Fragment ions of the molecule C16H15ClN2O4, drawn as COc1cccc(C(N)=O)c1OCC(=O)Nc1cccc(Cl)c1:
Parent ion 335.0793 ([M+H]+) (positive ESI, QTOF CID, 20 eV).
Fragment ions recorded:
318.0533 663 C16H13ClNO4+
290.0586 999 C15H13ClNO3+
180.0661 61 C9H10NO3+
151.0400 690 C8H7O3+
140.0269 34 C7H7ClN+
CCS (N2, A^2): 178.8
